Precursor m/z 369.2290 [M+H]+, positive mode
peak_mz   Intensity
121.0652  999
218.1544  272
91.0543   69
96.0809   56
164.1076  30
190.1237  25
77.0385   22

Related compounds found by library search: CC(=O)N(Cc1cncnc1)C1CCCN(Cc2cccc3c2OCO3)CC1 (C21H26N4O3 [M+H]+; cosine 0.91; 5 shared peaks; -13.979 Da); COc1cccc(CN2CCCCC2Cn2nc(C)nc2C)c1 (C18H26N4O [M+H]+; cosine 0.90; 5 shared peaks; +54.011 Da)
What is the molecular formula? C21H28N4O2
What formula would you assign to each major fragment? 218.1544 C14H20NO+, 121.0652 C8H9O+, 91.0543 C7H7+
Q: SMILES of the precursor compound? COc1cccc(CN2CCCC(N(Cc3cncnc3)C(C)=O)CC2)c1
Instrument: Bruker timsTOF Pro 2
Collision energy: 40 eV
Collision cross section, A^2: 191.1
